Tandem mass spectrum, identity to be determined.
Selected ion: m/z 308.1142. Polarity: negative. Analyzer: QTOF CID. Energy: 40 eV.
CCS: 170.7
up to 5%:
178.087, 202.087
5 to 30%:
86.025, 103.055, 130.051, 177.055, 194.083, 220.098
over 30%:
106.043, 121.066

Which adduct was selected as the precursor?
[M-H]-
What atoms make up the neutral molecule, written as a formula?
C15H19NO6
Top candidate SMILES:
COc1cccc(CC(NC(=O)C2COCCO2)C(=O)O)c1
